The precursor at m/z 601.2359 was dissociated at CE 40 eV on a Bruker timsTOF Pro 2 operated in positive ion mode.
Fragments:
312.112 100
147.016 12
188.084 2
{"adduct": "[2M+Na]+", "formula": "C15H16FN3O2", "fragments": "312.112 C15H16FN3NaO2+; 147.016 C5H4N2NaO2+", "smiles": "Cc1cc(NC(=O)N2CCc3cccc(F)c3C2C)no1"}
